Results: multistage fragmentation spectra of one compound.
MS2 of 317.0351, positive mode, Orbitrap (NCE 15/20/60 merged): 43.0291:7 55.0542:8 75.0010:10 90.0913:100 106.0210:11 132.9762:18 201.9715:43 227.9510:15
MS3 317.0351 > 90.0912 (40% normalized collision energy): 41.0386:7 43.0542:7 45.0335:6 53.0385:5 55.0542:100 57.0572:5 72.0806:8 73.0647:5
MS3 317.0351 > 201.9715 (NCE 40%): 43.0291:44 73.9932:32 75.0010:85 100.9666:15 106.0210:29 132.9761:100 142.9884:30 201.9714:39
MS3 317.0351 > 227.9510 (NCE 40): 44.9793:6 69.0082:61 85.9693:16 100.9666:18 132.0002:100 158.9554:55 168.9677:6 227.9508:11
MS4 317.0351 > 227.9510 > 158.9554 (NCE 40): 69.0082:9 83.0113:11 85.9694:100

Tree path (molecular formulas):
C8H12F3N4O2S2+ -(C4F3N3OS2)-> C4H12NO+
C8H12F3N4O2S2+ -(C5H9NO2)-> C3H3F3N3S2+
C8H12F3N4O2S2+ -(C4H11NO)-> C4HF3N3OS2+ -(CF3)-> C3HN3OS2+
Q: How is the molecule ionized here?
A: [M+H]+
Q: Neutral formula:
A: C8H11F3N4O2S2
Q: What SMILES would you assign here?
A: CC(CO)CNC(=O)Nc1nnc(SC(F)(F)F)s1
